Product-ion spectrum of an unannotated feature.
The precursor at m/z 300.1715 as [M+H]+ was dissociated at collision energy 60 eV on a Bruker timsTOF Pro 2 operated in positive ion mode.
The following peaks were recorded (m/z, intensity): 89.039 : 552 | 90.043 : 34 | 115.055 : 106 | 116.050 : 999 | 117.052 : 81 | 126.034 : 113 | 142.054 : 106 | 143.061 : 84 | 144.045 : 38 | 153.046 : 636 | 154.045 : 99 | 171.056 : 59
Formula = C17H21N3O2
Smiles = CCC1CN(C(=O)c2ccccc2-c2cn[nH]c2)CCCO1
